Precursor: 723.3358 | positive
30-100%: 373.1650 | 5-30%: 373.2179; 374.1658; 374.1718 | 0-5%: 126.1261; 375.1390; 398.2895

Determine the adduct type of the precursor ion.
[2M+Na]+
Monoisotopic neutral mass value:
350.1743
Deduce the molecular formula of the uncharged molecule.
C20H22N4O2
Key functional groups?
amide; lactam; benzene ring; pyridine
Structural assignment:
O=C(NCCC1C(=O)Nc2ccccc21)c1ccc(NCC2CC2)nc1
Which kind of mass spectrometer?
Bruker timsTOF Pro 2
Energy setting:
20 eV
CCS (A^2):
270.3
